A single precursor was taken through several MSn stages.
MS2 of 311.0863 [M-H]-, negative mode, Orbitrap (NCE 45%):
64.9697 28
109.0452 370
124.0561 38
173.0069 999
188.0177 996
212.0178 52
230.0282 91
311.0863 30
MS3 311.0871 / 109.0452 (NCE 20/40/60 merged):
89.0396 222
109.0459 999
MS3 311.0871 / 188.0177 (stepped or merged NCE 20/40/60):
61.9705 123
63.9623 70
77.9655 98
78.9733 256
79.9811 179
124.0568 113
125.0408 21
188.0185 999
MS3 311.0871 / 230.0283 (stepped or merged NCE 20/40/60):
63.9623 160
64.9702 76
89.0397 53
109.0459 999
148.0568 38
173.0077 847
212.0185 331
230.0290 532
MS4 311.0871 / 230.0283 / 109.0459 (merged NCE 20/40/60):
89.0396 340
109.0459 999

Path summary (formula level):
C14H16FN2O3S-, minus C7H10N2O3S gives C7H6F-
Give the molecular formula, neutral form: C14H17FN2O3S
Output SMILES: Cc1cc(F)ccc1S(=O)(=O)NCC(O)c1cccn1C
